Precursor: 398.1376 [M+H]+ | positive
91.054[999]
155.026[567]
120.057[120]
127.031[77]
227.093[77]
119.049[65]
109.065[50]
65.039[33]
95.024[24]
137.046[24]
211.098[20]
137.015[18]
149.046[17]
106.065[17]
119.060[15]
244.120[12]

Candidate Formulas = C20H20ClN5O2 (-0.6 ppm), C11H22ClFN9O2P (-0.9 ppm), C25H19NO4 (-2.7 ppm), C12H26F3N3O4S2 (-3.4 ppm), C18H25ClN3O3P (-4.7 ppm); 66 CHNOPSFCl formulas within 5 ppm
Formula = C20H20ClN5O2
Groups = amide; phenol; benzene ring; pyrimidine; aryl chloride
Smiles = NC(=O)c1cnc(NCCc2ccc(O)c(Cl)c2)nc1NCc1ccccc1
Instrument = Orbitrap ID-X
Collision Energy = NCE 60
